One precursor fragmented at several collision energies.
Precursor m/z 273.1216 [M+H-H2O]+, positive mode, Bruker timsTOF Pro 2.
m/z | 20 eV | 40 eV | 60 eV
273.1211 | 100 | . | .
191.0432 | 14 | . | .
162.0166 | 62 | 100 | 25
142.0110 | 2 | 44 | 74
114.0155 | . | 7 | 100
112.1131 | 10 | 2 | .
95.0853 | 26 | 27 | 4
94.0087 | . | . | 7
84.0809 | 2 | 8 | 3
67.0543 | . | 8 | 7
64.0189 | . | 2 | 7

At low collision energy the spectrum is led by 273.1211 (C13H16F3N2O+); at high energy, 114.0155 (C5H2F2N+) takes over.
Identify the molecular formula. C13H17F3N2O2. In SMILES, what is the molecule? O=C(NCC1(CCO)CCC1)c1ccc(C(F)(F)F)[nH]1.
